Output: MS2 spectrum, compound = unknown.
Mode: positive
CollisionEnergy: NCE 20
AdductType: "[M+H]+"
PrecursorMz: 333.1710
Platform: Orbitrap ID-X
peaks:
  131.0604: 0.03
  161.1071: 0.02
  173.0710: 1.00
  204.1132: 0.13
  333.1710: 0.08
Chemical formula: C20H20N4O
Report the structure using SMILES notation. CC(c1cccc(C#N)c1)N(C)C(=O)CCc1[nH]nc2ccccc12
